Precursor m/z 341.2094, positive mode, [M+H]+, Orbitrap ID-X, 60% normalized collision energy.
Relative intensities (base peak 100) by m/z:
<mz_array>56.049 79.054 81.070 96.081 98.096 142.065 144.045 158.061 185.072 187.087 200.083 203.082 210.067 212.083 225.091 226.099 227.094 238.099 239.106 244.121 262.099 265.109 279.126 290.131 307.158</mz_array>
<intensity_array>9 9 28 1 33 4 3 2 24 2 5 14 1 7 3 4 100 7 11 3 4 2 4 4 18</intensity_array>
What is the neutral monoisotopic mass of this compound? 340.2012. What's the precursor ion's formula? C18H25N6O+. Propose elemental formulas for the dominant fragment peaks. 307.158 C18H19N4O+; 239.106 C12H11N6+; 227.094 C12H11N4O+; 98.096 C6H12N+; 81.070 C6H9+. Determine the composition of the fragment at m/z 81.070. C6H9+. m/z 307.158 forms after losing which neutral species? H6N2. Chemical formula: C18H24N6O. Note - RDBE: 10. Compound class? Pyrimidines and pyrimidine derivatives. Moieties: amide, primary amine, aniline nitrogen, benzene ring, pyrimidine. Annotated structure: Cc1cccc(Nc2nc(NC3CCCCC3N)ncc2C(N)=O)c1.
